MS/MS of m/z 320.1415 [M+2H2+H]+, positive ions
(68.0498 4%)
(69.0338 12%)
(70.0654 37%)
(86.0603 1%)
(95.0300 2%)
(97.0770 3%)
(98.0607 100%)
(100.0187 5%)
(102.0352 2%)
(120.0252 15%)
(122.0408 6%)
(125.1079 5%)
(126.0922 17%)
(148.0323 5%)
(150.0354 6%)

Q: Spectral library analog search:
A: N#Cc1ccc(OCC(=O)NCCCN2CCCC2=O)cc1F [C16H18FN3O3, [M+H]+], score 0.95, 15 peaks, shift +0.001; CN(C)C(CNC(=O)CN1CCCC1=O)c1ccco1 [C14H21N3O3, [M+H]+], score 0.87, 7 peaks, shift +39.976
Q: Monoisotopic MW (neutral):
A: 315.1037
Q: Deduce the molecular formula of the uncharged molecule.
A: C15H19ClFNO3
Q: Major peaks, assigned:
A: 126.0922 C7H12NO+, 120.0252 C7H3FN+, 98.0607 C5H8NO+, 70.0654 C4H8N+, 69.0338 C4H5O+
Q: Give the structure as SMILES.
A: O=C(O)C(CNCc1c(F)cccc1Cl)C1CCOCC1
Q: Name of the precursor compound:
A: 3-{[(2-chloro-6-fluorophenyl)methyl]amino}-2-(oxan-4-yl)propanoic acid
Q: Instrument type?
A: Bruker timsTOF Pro 2
Q: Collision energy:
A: 60 eV
Q: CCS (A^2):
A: 181.6
